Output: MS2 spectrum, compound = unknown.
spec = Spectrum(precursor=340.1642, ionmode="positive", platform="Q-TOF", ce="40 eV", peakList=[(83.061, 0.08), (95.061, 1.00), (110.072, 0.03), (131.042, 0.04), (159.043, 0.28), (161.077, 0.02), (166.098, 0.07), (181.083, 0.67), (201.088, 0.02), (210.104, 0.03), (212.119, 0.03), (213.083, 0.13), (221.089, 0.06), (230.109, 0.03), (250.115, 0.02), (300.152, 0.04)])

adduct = [M+H]+
neutral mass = 339.1558
precursor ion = C17H21F3N3O+
fragments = 300.152 C17H19FN3O+; 166.098 C8H12N3O+; 159.043 C8H6F3+; 83.061 C4H7N2+
formula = C17H20F3N3O
rdbe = 8
groups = amide, benzene ring, pyrazole, trifluoromethyl
smiles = CCC(Cc1ccc(C(F)(F)F)cc1)C(=O)NCc1ccnn1C
